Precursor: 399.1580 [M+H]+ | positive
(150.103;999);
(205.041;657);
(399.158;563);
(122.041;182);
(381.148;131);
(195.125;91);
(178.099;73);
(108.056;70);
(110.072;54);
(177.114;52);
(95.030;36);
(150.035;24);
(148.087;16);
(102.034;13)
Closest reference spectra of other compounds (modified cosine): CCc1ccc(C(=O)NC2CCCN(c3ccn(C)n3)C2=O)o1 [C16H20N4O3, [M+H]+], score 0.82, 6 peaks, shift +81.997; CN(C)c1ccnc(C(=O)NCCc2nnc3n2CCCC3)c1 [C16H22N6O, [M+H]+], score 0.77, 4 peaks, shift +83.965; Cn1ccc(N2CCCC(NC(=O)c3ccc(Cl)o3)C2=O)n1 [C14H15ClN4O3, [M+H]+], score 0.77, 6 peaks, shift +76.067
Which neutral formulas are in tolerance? C19H19FN6O3 (+1.1 ppm), C9H25F3N8O2S2 (+3.3 ppm), C16H31O7PS (-5.2 ppm); 141 CHNOPSFCl formulas within 10 ppm
Which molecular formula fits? C19H19FN6O3
For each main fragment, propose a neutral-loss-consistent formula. 381.148 C19H18FN6O2+, 205.041 C10H6FN2O2+, 108.056 C5H6N3+
Putative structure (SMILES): Cn1cc(N2CCCC(NC(=O)c3nn(-c4ccccc4F)cc3O)C2=O)cn1
Which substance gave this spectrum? 1-(2-fluorophenyl)-4-hydroxy-N-[1-(1-methyl-1H-pyrazol-4-yl)-2-oxopiperidin-3-yl]-1H-pyrazole-3-carboxamide
Instrument: Bruker timsTOF Pro 2
CE: 20/40/60 eV combined
CCS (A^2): 200.2
